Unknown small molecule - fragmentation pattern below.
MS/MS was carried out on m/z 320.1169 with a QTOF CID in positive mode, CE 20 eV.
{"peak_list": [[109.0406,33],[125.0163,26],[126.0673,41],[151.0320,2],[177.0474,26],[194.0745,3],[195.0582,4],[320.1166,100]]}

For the [M+H]+ case the neutral comes to 320.1169 - 1.0073 = 319.1096 Da.
Of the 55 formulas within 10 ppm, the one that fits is C16H18ClN3O2 (+2.7 ppm, RDBE 9).
Breaking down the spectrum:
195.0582 C11H12ClO+, loss of C5H7N3O
194.0745 C11H13ClN+, loss of C5H6N2O2
177.0474 C11H10Cl+, loss of C5H9N3O2
126.0673 C5H8N3O+, loss of C11H11ClO
125.0163 C7H6Cl+, loss of C9H13N3O2; chlorobenzyl
Observed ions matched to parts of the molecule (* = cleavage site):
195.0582 *C1(Cc2ccc(Cl)cc2)CCOC1
126.0673 *NC(=O)c1cc(C)n[nH]1
125.0163 *Cc1ccc(Cl)cc1
ID: [nH]1nc(C)cc1C(=O)NC1(Cc2ccc(Cl)cc2)CCOC1  FORMULA: C16H18ClN3O2
